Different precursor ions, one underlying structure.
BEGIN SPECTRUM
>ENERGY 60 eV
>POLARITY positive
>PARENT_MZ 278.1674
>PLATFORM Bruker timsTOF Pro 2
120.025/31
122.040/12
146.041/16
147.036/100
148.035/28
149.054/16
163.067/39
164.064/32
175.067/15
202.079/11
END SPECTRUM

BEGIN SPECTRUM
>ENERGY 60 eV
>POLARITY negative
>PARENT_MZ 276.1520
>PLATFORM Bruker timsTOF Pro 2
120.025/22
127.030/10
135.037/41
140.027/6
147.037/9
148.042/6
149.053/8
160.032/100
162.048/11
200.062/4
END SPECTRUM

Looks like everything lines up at 277.1601 from 278.1674 as [M+H]+, 277.1593 from 276.1520 as [M-H]- neutral.
Write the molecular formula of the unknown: C15H20FN3O. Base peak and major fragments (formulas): from the [M-H]- precursor, 162.048 C8H5FN3-, 160.032 C8H3FN3-, 149.053 C8H6FN2-, 147.037 C8H4FN2-, 127.030 C8H3N2-. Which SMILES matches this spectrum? CC(C)C(Nc1ncnc2ccc(F)cc12)C(C)(C)O. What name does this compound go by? (3S)-3-[(6-fluoroquinazolin-4-yl)amino]-2,4-dimethylpentan-2-ol.
